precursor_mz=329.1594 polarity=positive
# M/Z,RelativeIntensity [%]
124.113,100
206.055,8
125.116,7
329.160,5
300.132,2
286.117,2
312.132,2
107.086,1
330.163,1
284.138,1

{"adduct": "[M+H]+", "candidate_formulas": "C15H19F3N4O (+3.1 ppm), C13H24N6S2 (+5.3 ppm), C12H20N6O5 (+7.9 ppm); 46 CHNOPSFCl formulas within 10 ppm", "formula": "C15H19F3N4O", "fragments": "206.055 C7H7F3N3O+, 124.113 C8H14N+", "name": "N-{1-aminospiro[2.5]octan-6-yl}-4-methyl-6-(trifluoromethyl)pyrimidine-2-carboxamide", "smiles": "Cc1cc(C(F)(F)F)nc(C(=O)NC2CCC3(CC2)CC3N)n1", "instrument": "Bruker timsTOF Pro 2", "collision_energy": "20 eV", "ccs": "180.3"}
